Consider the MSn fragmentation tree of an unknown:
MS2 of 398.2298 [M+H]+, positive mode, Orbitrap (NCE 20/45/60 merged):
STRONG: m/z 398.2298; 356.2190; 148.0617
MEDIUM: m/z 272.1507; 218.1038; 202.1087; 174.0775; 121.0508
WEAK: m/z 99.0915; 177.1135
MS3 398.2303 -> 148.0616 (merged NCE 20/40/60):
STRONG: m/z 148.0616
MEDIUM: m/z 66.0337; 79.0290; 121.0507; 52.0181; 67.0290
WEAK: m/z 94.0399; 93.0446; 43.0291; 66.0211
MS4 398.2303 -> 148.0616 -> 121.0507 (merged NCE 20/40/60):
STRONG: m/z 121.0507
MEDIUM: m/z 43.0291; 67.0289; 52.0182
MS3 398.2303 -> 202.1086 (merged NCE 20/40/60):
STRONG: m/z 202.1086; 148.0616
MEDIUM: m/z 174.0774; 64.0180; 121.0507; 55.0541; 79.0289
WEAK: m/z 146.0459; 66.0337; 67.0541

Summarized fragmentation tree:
C20H28N7O2+ -(C14H22N2O2)-> C6H6N5+ -(CHN)-> C5H5N4+
C20H28N7O2+ -(C10H16N2O2)-> C10H12N5+
formula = C20H27N7O2
smiles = CC(=O)N1CCN(CC#CCOC2CCN(c3ccc4nncn4n3)CC2)CC1
